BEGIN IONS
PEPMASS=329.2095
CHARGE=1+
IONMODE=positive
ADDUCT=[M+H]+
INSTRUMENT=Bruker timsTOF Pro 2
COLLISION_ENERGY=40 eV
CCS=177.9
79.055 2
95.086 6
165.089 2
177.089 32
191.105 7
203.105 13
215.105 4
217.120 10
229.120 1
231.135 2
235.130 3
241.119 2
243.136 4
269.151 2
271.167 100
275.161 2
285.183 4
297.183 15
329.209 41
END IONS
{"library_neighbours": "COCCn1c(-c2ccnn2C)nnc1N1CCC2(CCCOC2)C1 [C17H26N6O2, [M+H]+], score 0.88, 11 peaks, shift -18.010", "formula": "C17H24N6O", "fragments": "297.183 C16H21N6+, 271.167 C14H19N6+, 177.089 C7H9N6+", "groups": "methoxy, pyrrolidine, pyrazole", "smiles": "n1nc(N2CC3CC=CCC3C2)n(CCOC)c1-c1ccnn1C"}
